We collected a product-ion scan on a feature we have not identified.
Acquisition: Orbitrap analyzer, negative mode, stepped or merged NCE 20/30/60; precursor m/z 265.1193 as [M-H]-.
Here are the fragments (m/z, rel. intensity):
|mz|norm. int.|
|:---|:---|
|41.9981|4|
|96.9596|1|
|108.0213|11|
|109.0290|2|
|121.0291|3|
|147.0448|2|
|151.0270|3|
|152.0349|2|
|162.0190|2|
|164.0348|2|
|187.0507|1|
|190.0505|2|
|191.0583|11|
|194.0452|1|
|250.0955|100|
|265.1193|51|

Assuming [M-H]-, subtracting the adduct gives 265.1193 + 1.0073 = 266.1266 Da for the neutral.
There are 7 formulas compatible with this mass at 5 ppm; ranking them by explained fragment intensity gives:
C13H18N2O4 -0.3 ppm, 98%
C11H20F2N2OS +0.5 ppm, 86%
C13H24ClFS -2.1 ppm, 68%
C7H19N6O3P +3.6 ppm, 23%
Assigning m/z 108.0213 as C6H4O2- works for C13H18N2O4; the same peak has no subformula in C11H20F2N2OS.
Final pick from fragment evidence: C13H18N2O4, at -0.3 ppm, RDBE 6.
Here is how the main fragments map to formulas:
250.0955 C12H14N2O4-, loss of a methyl radical (CH3)
191.0583 C10H9NO3-, loss of C3H8NO
151.0270 C7H5NO3-, loss of C6H12NO
121.0291 C7H5O2-, loss of C6H12N2O2
108.0213 C6H4O2-, loss of C7H13N2O2
41.9981 CNO-, loss of C12H17NO3; cyanate
The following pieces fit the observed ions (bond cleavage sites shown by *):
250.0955 *Oc1ccc(O)c(C(=O)NCC2CNCCO2)c1
191.0583 *C(*)CNC(=O)c1cc(OC)ccc1O
151.0270 *NC(=O)c1cc(O*)ccc1O
121.0291 *c1cc(OC)ccc1O
The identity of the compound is COc1ccc(O)c(C(=O)NCC2CNCCO2)c1, formula C13H18N2O4.
